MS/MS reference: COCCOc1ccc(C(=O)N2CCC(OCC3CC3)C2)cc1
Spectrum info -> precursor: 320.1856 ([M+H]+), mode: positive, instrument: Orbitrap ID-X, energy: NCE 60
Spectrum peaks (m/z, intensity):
peak 179.070 / 71 <C10H11O3+>
peak 121.028 / 999 <C7H5O2+>
peak 111.044 / 34 <C6H7O2+>
peak 59.049 / 378 <C3H7O+>
peak 55.054 / 260 <C4H7+>
